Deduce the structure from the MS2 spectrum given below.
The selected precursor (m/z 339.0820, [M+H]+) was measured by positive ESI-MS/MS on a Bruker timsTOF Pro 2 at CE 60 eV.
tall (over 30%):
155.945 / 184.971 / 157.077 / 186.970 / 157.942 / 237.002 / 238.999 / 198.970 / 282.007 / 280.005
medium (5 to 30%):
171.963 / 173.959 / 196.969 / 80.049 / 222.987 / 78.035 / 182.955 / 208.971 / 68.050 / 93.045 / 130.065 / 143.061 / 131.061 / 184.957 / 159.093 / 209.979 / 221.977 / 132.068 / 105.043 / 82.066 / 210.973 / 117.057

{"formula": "C14H19BrN4O", "rdbe": "7", "smiles": "CC(C)N1C(=O)NC2CN(c3ncccc3Br)CCC21"}
